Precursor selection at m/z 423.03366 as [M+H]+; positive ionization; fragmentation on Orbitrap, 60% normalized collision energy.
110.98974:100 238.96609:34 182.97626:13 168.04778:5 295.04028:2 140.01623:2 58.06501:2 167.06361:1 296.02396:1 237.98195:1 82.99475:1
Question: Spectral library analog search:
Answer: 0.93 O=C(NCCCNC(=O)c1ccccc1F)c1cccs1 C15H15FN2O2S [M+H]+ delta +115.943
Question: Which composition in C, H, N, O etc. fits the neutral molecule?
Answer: C19H16Cl2N2O3S
Question: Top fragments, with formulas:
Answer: 238.96609 C11H5Cl2O2+; 182.97626 C9H5Cl2+; 168.04778 C8H10NOS+; 110.98974 C5H3OS+
Question: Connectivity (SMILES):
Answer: O=C(NCCCNC(=O)c1cccs1)c1ccc(-c2ccc(Cl)c(Cl)c2)o1
